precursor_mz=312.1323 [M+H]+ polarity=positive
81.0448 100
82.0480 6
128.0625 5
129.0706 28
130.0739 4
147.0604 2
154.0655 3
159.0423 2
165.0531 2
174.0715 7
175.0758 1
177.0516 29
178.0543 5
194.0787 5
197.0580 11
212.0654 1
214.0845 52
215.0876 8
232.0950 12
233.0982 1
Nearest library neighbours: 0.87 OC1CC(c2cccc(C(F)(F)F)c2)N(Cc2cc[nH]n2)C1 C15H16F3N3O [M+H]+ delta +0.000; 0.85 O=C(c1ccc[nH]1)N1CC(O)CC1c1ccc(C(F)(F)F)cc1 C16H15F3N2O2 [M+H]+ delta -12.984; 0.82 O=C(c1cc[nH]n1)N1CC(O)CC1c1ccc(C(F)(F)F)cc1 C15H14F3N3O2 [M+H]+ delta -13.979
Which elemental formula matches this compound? C15H16F3N3O
Identify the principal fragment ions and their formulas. 232.0950 C11H13F3NO+; 214.0845 C11H11F3N+; 197.0580 C11H8F3+; 177.0516 C11H7F2+; 81.0448 C4H5N2+
Rings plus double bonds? 8
Structure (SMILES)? OC1CC(c2cccc(C(F)(F)F)c2)N(Cc2c[nH]cn2)C1
Annotated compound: 1-[(1H-imidazol-4-yl)methyl]-5-[3-(trifluoromethyl)phenyl]pyrrolidin-3-ol
Which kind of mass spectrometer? Bruker timsTOF Pro 2
Energy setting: 40 eV
Collision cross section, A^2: 168.0
